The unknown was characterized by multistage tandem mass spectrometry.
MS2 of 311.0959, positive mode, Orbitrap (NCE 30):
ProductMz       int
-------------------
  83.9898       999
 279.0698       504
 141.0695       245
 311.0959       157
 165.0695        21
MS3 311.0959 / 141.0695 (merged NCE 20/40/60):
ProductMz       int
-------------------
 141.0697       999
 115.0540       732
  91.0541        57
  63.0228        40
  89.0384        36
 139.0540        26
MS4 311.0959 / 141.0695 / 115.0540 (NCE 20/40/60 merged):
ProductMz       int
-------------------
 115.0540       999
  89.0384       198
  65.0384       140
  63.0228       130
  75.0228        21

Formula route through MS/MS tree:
C16H15N4OS+, minus C5H6N4OS gives C11H9+, minus C2H2 gives C9H7+
- Determine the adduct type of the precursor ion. [M+H]+
- Give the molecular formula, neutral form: C16H14N4OS
- 2D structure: COCc1nnc2sc(Cc3cccc4ccccc34)nn12
